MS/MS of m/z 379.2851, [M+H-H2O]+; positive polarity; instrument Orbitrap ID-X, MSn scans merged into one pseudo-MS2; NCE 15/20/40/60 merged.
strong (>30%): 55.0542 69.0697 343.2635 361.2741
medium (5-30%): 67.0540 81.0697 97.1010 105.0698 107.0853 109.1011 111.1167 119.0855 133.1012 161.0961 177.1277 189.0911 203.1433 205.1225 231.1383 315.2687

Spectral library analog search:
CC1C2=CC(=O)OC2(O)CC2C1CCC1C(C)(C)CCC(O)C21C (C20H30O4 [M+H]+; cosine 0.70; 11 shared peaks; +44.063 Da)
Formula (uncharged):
C23H40O5
Precursor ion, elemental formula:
C23H39O4+
Double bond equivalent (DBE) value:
4
Based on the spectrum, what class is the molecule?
Prenol lipids / Diterpenoids
Structural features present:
carboxylic acid; alcohol
Structure, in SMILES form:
CCC(C)CC(C)CC(CO)CC(C)C=C(C)C=C(CC(C)C(=O)O)C(=O)O
Give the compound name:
Radiclonic acid
